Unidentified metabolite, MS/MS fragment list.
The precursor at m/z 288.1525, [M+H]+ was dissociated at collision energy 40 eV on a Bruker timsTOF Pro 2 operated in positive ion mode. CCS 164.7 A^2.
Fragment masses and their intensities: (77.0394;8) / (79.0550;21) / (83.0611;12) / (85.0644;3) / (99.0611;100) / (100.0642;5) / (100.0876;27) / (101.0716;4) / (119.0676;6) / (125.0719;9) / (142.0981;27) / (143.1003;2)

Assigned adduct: [M+H]+. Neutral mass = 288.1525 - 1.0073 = 287.1452 Da.
Taking C13H19F2N3O2 from the 15 candidates at 10 ppm (+2.4 ppm error, RDBE 5).
Proposed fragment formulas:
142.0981 C6H12N3O+, loss of C7H8F2O
119.0676 C6H9F2+, loss of C7H11N3O2
100.0876 C4H10N3+, loss of C9H10F2O2
99.0611 C6H8F+, loss of C7H12FN3O2
83.0611 C4H7N2+, loss of C9H13F2NO2
Conclusion: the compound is Cc1nc(CCN(C)C(=O)C2CCCC(F)(F)C2)no1, formula C13H19F2N3O2.
